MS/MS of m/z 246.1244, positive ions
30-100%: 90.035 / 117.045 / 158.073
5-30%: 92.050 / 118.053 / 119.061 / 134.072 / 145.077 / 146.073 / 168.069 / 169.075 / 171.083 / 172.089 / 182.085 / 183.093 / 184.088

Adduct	[M+H]+
Neutral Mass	245.1164
Candidate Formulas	C13H15N3O2 (+2.8 ppm), C8H16ClN7 (+6.3 ppm), C7H17F2N3O4 (-6.5 ppm); 10 CHNOPSFCl formulas within 10 ppm
Formula	C13H15N3O2
Fragments	158.073 C9H8N3+, 117.045 C7H5N2+, 90.035 C6H4N+
Smiles	Cc1ccc(C#N)c(N2CCCC(C(=O)O)C2)n1
Instrument	Bruker timsTOF Pro 2
Collision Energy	60 eV
Ccs	152.5
